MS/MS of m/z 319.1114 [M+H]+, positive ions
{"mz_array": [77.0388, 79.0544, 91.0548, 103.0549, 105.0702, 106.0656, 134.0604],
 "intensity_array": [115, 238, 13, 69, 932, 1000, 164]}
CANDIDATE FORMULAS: C16H18N2O3S (+1.0 ppm), C9H24ClN4O2PS (-1.5 ppm), C14H20F2N2S2 (+1.7 ppm), C13H25ClF2S2 (-4.1 ppm); 64 CHNOPSFCl formulas within 10 ppm
FORMULA: C16H18N2O3S
FRAGMENTS: 106.0656 C7H8N+; 105.0702 C8H9+; 79.0544 C6H7+
DIAGNOSTIC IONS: 77.0388 = phenyl
SMILES: Cc1ccc(C)c(S(=O)(=O)NC(C(N)=O)c2ccccc2)c1
INSTRUMENT: Bruker timsTOF Pro 2
COLLISION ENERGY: 40 eV
CCS: 170.8
